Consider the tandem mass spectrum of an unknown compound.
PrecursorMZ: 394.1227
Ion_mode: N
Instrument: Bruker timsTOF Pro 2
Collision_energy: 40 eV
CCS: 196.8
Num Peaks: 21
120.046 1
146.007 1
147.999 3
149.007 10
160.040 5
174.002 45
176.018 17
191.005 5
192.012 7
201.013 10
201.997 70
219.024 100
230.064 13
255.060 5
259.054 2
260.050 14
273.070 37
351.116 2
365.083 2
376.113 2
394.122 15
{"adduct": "[M-H]-", "formula": "C21H21N3O3S", "name": "2-hydroxy-5-{2-[2-(phenylformamido)butan-2-yl]-1,3-thiazol-4-yl}benzamide", "smiles": "CCC(C)(NC(=O)c1ccccc1)c1nc(-c2ccc(O)c(C(N)=O)c2)cs1"}
